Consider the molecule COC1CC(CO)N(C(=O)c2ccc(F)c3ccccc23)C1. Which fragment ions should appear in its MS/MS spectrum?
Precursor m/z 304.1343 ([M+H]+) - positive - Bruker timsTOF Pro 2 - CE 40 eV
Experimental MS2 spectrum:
#Product m/z  Int.
145.0451  51
173.0400  100
Collision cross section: 168.0
